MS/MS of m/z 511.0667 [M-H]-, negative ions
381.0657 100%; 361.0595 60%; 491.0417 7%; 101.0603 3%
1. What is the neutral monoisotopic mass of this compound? 512.0731
2. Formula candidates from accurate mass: C30H13FN4O2S (-0.7 ppm), C20H19F2N4O6PS (+1.7 ppm), C24H16Cl2F2N6O (+1.8 ppm), C21H28Cl2FO5PS (-3.2 ppm), C14H22F2N2O14S (-3.9 ppm); 331 CHNOPSFCl formulas within 5 ppm
3. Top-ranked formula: C24H16Cl2F2N6O
4. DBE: 18
5. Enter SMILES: CC1=C(C(=O)Nc2cc3cn[nH]c3cc2F)C(c2ccc(Cl)cc2F)N=C(c2ccnc(Cl)c2)N1
6. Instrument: Orbitrap ID-X
7. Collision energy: 20% (normalized)
